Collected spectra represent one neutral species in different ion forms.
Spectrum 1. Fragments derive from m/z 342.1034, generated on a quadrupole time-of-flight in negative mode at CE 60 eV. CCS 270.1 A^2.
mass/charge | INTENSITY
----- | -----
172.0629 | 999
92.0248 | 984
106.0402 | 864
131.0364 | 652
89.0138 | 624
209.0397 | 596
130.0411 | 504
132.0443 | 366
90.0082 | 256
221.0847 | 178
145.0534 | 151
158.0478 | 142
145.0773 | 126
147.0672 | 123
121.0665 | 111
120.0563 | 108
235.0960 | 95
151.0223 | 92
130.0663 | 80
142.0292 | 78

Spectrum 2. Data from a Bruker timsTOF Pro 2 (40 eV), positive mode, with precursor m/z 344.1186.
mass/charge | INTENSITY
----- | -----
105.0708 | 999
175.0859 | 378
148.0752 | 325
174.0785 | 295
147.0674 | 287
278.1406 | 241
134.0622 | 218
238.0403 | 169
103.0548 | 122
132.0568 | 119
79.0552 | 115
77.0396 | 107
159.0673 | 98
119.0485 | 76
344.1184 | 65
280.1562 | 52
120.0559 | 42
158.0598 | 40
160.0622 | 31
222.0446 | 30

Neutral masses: 343.1107 from 342.1034 as [M-H]-, 343.1113 from 344.1186 as [M+H]+.
State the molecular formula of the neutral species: C16H17N5O2S
Determine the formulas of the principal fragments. from the [M+H]+ precursor, 174.0785 C8H8N5+; 147.0674 C7H7N4+; 105.0708 C8H9+; 103.0548 C8H7+; 77.0396 C6H5+
Assigned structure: Cc1ccc(C)c(S(=O)(=O)Nc2nccc(-c3cnn(C)c3)n2)c1
